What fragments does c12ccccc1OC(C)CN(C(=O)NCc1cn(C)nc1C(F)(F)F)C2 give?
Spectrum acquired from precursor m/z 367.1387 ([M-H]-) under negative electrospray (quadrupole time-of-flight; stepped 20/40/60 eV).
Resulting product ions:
106.042:207 162.093:999 204.039:213 261.097:89
CCS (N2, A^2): 180.8
